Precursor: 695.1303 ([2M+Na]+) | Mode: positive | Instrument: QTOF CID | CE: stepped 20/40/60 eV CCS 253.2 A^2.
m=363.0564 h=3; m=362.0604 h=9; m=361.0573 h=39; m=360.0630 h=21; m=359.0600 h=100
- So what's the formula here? C16H17ClN2O2S
- Elemental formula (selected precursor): C32H34Cl2N4NaO4S2+
- Rings/DBs: 9
